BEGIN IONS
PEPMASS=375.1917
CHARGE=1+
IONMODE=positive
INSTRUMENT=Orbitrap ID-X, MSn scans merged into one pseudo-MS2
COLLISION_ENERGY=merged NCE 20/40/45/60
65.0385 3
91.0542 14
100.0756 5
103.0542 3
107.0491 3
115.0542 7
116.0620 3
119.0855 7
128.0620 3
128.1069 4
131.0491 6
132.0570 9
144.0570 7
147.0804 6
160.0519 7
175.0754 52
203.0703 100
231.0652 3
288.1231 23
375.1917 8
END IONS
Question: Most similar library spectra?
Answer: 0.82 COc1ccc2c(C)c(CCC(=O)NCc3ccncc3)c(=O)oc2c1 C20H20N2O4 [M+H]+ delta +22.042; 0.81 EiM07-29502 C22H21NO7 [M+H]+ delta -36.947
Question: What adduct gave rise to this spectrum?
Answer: [M+H]+
Question: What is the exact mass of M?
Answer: 374.1842
Question: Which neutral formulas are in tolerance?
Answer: C20H26N2O5 (+0.7 ppm), C21H30N2S2 (-1.7 ppm), C16H30F3O4P (+2.8 ppm), C18H31O6P (-3.7 ppm); 37 CHNOPSFCl formulas within 5 ppm
Question: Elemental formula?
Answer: C20H26N2O5
Question: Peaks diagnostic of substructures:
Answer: 100.0756 = methylene-morpholinium
Question: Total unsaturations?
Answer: 9
Question: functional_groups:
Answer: amide, phenol, tertiary amine, benzene ring, morpholine
Question: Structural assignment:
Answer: Cc1c(CC(=O)NCCCN2CCOCC2)c(=O)oc2c(C)c(O)ccc12
